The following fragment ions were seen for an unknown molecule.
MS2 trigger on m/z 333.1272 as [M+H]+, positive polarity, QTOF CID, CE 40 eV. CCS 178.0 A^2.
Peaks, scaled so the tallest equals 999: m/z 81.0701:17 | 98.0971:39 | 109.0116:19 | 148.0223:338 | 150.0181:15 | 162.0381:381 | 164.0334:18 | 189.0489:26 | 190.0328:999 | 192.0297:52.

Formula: C17H20N2O3S. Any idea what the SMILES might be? C1CCC(NC(=O)CCc2nc3ccccc3s2)(C(=O)O)CC1.
